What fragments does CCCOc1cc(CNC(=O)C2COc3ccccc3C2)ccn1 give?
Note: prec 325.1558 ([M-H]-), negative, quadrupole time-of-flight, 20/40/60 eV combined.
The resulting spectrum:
117.034/2 119.050/5 131.049/3 133.066/85 147.045/20 161.060/4 295.146/19 325.157/100
